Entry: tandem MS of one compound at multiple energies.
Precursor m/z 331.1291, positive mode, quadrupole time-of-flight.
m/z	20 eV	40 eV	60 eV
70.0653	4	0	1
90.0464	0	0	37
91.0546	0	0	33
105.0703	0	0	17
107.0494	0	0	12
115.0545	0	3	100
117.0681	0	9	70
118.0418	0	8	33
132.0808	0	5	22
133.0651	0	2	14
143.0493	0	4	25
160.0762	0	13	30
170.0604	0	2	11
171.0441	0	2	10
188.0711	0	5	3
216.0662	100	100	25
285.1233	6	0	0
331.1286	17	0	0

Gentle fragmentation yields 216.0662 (C12H10NO3+) as the main ion, while stronger fragmentation makes 115.0545 (C9H7+) the main ion.
{"adduct": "[M+H]+", "fragments": "216.0662 C12H10NO3+, 170.0604 C11H8NO+, 160.0762 C10H10NO+, 143.0493 C10H7O+, 133.0651 C9H9O+, 132.0808 C9H10N+, 118.0418 C8H6O+, 115.0545 C9H7+", "formula": "C17H18N2O5", "smiles": "O=C1CC(Cc2ccc(C(=O)N3CCCC3C(=O)O)cc2)C(=O)N1"}
